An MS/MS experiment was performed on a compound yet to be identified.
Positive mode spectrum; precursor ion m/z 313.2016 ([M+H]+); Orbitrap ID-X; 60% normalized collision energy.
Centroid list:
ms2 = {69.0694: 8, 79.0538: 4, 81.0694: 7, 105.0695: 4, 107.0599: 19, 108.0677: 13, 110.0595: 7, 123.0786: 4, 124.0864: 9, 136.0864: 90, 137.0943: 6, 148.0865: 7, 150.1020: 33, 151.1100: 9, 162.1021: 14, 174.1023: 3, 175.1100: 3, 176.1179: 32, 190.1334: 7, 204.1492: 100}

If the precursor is [M+H]+, then M = 313.2016 - 1.0073 = 312.1943 Da.
Considering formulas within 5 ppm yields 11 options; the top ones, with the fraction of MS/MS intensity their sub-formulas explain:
C8H22F2N10O -0.9 ppm, 18%
C18H24N4O -2.2 ppm, 100%
C11H21FN10 +2.7 ppm, 72%
C10H26ClFN8 -3.1 ppm, 12%
We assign C18H24N4O, which fits the MS/MS peaks best (-2.2 ppm; RDBE = 9).
Breaking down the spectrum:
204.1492 C12H18N3+, loss of C6H7NO
176.1179 C10H14N3+, loss of C8H11NO
162.1021 C9H12N3+, loss of C9H13NO
151.1100 C8H13N3+, loss of C10H12NO
150.1020 C8H12N3+, loss of C10H13NO
136.0864 C7H10N3+, loss of C11H15NO
124.0864 C6H10N3+, loss of C12H15NO
108.0677 C6H8N2+, loss of C12H17N2O
107.0599 C6H7N2+, loss of C12H18N2O
Record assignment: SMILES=Cc1cc(N2CCC(COc3ccncc3C)CC2)nc(C)n1; formula=C18H24N4O
